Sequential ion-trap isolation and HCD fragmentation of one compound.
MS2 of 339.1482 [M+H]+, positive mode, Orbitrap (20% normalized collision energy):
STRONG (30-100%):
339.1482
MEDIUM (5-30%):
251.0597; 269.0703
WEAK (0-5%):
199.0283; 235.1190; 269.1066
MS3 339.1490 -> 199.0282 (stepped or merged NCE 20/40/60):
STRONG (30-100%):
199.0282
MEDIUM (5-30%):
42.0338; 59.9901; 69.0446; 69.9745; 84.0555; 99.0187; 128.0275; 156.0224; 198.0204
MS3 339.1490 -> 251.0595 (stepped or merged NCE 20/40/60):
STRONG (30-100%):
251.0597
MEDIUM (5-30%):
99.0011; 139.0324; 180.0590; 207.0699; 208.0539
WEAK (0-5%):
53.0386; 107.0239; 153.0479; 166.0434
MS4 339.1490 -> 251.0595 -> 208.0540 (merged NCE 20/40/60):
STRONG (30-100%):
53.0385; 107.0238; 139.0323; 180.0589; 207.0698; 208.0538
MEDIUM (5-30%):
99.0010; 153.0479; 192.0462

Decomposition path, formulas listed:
C15H23N4O3S+ -(C9H16O)-> C6H7N4O2S+
C15H23N4O3S+ -(C5H12O)-> C10H11N4O2S+ -(CHNO)-> C9H10N3OS+
FORMULA	C15H22N4O3S
SMILES	CC(=O)C(C)Sc1nc2c(c(=O)[nH]c(=O)n2C)n1CCC(C)C
